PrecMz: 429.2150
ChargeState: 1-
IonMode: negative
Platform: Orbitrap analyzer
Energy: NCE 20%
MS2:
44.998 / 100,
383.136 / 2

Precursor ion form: [M+HCOO]-. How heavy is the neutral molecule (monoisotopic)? 384.2161. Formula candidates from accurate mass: C18H37FO3S2 (0.0 ppm), C21H28N4O3 (+1.7 ppm), C21H36O2S2 (+2.9 ppm), C19H25FN8 (-4.7 ppm), C13H33ClN8OS (-4.8 ppm); 29 CHNOPSFCl formulas within 5 ppm. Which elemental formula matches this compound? C21H28N4O3. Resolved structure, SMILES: O=C(c1ccc(CNC2CC(Cn3cccn3)CC2O)cc1)N1CCOCC1.
